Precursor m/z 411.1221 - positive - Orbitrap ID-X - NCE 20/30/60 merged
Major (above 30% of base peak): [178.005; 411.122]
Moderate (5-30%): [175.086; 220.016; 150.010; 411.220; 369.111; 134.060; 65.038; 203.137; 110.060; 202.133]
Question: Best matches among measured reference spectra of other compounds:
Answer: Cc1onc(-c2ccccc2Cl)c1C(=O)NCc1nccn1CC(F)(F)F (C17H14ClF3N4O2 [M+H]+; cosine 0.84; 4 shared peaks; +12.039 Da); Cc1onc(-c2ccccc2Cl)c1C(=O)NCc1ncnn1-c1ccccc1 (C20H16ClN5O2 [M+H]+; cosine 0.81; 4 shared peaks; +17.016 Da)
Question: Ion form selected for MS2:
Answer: [M+H]+
Question: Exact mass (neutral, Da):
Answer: 410.1146
Question: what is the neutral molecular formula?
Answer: C21H19ClN4O3
Question: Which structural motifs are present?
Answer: amide; benzene ring; aryl chloride
Question: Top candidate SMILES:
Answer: CC(=O)Nc1cccc(C(C)=NNC(=O)c2c(-c3ccccc3Cl)noc2C)c1
Question: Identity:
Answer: N-[3-(N-{[3-(2-chlorophenyl)-5-methyl-4-isoxazolyl]carbonyl}ethanehydrazonoyl)phenyl]acetamide
